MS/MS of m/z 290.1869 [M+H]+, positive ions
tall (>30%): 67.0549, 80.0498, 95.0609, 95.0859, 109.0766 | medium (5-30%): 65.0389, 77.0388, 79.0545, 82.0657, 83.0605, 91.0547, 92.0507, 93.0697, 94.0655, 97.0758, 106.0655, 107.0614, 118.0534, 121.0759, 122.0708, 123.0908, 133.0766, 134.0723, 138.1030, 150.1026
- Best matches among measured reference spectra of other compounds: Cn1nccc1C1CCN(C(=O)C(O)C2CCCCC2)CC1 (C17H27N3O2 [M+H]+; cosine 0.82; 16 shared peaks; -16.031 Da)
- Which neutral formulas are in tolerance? C16H23N3O2 (+2.1 ppm), C14H28NO3P (-3.7 ppm), C11H24ClN7 (+5.0 ppm), C9H20FN9O (+7.4 ppm); 9 CHNOPSFCl formulas within 10 ppm
- Write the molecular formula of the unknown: C16H23N3O2
- Label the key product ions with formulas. 109.0766 C6H9N2+; 95.0859 C7H11+; 95.0609 C5H7N2+; 80.0498 C5H6N+; 67.0549 C5H7+
- Compute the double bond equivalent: 7
- Candidate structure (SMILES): n1cc(C2OCCC2NC(=O)CC2=CCCCC2)cn1C
- Instrument: Bruker timsTOF Pro 2
- Which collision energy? 60 eV
- CCS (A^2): 176.8
